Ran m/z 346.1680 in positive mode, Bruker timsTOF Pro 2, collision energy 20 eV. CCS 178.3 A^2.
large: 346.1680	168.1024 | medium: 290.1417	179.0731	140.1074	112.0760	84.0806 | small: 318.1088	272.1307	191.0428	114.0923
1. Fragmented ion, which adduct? [M+H]+
2. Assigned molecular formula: C17H20FN5O2
3. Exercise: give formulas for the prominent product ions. 290.1417 C14H17FN5O+, 179.0731 C8H8FN4+, 168.1024 C9H14NO2+, 140.1074 C8H14NO+, 112.0760 C6H10NO+, 84.0806 C5H10N+
4. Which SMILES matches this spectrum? CCC(=O)N1CCCC(C(=O)Nc2nc(-c3ccccc3F)n[nH]2)C1
5. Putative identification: N-[3-(2-fluorophenyl)-1H-1,2,4-triazol-5-yl]-1-propanoylpiperidine-3-carboxamide
